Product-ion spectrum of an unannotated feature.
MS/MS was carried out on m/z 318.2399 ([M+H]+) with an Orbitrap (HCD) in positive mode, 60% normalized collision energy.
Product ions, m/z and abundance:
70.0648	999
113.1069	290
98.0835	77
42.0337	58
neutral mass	317.2328
fragments	113.1069 C6H13N2+, 98.0835 C5H10N2+, 70.0648 C4H8N+, 42.0337 C2H4N+
formula	C16H27N7
smiles	CCN(CC)c1cc(C)nc2nc(CN3CCN(C)CC3)nn12
name	N,N-DIETHYL-5-METHYL-2-[(4-METHYLPIPERAZIN-1-YL)METHYL]-[1,2,4]TRIAZOLO[1,5-A]PYRIMIDIN-7-AMINE
